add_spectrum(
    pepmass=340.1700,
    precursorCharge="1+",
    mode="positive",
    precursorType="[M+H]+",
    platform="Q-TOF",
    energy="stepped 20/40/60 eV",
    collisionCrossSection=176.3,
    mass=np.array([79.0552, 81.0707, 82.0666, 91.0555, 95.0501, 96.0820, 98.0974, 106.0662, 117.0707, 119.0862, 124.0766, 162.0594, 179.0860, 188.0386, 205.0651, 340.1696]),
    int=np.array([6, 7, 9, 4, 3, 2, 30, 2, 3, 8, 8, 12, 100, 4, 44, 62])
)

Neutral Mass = 339.1617
Formula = C16H25N3O3S
Name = N-[2-(3-methylphenyl)ethyl]-4-(sulfamoylmethyl)piperidine-1-carboxamide
Smiles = N(CCc1cccc(C)c1)C(=O)N1CCC(CS(N)(=O)=O)CC1
